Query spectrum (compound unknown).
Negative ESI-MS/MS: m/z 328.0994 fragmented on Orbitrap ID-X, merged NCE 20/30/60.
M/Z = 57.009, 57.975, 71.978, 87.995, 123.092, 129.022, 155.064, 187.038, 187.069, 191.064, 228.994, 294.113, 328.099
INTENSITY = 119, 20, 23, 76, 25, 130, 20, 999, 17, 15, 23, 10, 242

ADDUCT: [M-H]-
FRAGMENTS: 187.038 C6H8ClN4O-; 129.022 C5H6ClN2-; 57.009 CHN2O-
FORMULA: C13H20ClN5OS
SMILES: Cc1nn(C)c(C(=O)NNC(=S)NC2CCCCC2)c1Cl
